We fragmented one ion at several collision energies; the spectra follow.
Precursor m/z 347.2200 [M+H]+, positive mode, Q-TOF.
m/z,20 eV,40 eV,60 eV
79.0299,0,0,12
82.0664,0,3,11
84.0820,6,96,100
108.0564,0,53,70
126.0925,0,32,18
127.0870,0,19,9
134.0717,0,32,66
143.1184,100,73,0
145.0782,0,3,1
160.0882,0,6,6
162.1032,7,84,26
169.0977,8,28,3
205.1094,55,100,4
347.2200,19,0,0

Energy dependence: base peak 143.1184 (C7H15N2O+) at low CE -> 84.0820 (C5H10N+) at high CE.
Which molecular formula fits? C17H26N6O2
Proposed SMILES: CC(=O)NC1CCCN(C(=O)NC2CCN(c3ncccn3)CC2)C1
